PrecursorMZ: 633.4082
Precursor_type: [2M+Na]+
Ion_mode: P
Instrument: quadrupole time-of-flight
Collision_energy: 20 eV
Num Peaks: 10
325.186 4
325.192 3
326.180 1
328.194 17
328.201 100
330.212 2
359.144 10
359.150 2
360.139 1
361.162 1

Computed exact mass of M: 305.2103
MolecularFormula: C17H27N3O2
